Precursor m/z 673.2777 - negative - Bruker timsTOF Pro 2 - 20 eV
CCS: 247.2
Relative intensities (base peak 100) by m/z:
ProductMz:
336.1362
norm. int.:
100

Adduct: [2M-H]-
Formula: C19H19N3O3
Fragments: 336.1362 C19H18N3O3-
